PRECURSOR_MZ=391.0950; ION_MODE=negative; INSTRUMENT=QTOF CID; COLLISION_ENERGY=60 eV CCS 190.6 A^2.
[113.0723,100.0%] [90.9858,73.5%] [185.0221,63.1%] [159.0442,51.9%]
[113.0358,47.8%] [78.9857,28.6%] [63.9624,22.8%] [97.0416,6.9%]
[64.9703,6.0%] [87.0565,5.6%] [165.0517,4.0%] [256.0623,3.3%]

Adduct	[M-H]-
Neutral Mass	392.1018
Formula	C16H19F3N2O4S
Fragments	185.0221 C9H4F3O-, 113.0723 C5H9N2O-, 113.0358 C4H5N2O2-, 90.9858 C2H3O2S-, 87.0565 C3H7N2O-, 78.9857 CH3O2S-, 64.9703 HO2S-, 63.9624 O2S-
Smiles	CC(NC(=O)Cc1ccc(C(F)(F)F)cc1)C(=O)N1CCS(=O)(=O)CC1
Name	N-[1-(1,1-dioxo-1lambda6-thiomorpholin-4-yl)-1-oxopropan-2-yl]-2-[4-(trifluoromethyl)phenyl]acetamide
